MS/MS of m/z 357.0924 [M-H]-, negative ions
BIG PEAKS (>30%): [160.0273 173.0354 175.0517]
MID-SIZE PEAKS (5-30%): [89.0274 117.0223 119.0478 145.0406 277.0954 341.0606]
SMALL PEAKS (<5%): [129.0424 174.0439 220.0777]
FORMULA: C18H18N2O4S
PRECURSOR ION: C18H17N2O4S-
FRAGMENTS: 341.0606 C17H13N2O4S-, 175.0517 C9H7N2O2-, 174.0439 C9H6N2O2-, 173.0354 C9H5N2O2-, 160.0273 C8H4N2O2-, 145.0406 C8H5N2O-, 117.0223 C7H3NO-, 89.0274 C6H3N-
SMILES: CC(C)c1cccc(S(=O)(=O)Nc2cccc3c2C(=O)N(C)C3=O)c1
INSTRUMENT: Bruker timsTOF Pro 2
COLLISION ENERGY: 60 eV
CCS: 185.1
